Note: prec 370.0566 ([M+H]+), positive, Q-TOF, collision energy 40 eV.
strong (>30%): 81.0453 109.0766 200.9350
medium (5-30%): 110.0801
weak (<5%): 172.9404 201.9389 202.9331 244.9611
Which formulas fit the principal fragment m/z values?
244.9611 C9H7BrFO2+, 200.9350 C7H3BrFO+
What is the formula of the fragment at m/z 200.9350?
C7H3BrFO+
Give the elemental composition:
C15H17BrFN3O2
Best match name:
2-bromo-N-[(1-ethyl-1H-pyrazol-4-yl)methyl]-5-fluoro-N-(2-hydroxyethyl)benzamide
Structural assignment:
CCn1cc(CN(CCO)C(=O)c2cc(F)ccc2Br)cn1
